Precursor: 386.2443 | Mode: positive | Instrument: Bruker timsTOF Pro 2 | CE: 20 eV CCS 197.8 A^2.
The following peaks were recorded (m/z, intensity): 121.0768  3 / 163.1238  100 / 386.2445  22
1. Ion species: [M+H]+
2. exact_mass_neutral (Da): 385.2365
3. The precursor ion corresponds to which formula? C22H32N3O3+
4. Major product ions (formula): 163.1238 C10H15N2+
5. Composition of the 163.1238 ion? C10H15N2+
6. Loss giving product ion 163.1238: C12H17NO3
7. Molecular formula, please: C22H31N3O3
8. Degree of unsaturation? 9
9. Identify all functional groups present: amide; methoxy; benzene ring; pyrazole
10. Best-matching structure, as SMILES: n1(C(C)C)cc2c(n1)C(NC(=O)C(C)(C)c1ccc(OC)c(OC)c1)CCC2
